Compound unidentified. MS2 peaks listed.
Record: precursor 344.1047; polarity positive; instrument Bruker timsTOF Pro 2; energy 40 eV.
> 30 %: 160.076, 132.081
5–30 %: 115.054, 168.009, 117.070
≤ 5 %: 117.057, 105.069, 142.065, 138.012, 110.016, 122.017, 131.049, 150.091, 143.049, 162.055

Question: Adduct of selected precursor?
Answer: [M+H]+
Question: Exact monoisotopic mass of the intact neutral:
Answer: 343.0968
Question: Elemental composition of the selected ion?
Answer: C17H15FN3O4+
Question: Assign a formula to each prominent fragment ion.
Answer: 168.009 C7H3FNO3+, 132.081 C9H10N+, 115.054 C9H7+
Question: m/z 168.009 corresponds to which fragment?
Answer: C7H3FNO3+
Question: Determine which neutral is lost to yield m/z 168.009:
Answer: C10H12N2O
Question: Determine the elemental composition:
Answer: C17H14FN3O4
Question: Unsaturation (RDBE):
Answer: 12
Question: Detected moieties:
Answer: amide, lactam, nitro, benzene ring, aryl fluoride
Question: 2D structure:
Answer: CC(NC(=O)c1ccc([N+](=O)[O-])cc1F)c1ccc2c(c1)CC(=O)N2
Question: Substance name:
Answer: 2-fluoro-4-nitro-N-[1-(2-oxo-2,3-dihydro-1H-indol-5-yl)ethyl]benzamide
